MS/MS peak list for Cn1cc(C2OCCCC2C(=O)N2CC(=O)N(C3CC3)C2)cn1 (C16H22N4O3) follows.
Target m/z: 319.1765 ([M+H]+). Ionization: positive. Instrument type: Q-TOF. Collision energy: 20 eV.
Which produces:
ProductMz Abund Ion
109.0763 87 C6H9N2+
192.0268 69
207.1134 1000 C11H15N2O2+
208.1116 75
219.1270 158
223.1092 61 C11H15N2O3+
319.1772 934 C16H23N4O3+
CCS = 167.1
